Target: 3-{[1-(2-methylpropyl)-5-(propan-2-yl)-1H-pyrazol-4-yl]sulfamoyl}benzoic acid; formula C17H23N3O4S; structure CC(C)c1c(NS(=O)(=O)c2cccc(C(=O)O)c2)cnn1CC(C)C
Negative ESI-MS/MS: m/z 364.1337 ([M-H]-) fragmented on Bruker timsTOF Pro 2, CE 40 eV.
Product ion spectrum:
**high (> 30 %)** 180.1509 [C10H18N3-]
**mid (5–30 %)** 63.9625 [O2S-]; 120.0219; 123.0802; 139.9944; 141.0020 [C6H5O2S-]; 244.1123 [C10H18N3O2S-]
**low (≤ 5 %)** 320.1449 [C16H22N3O2S-]
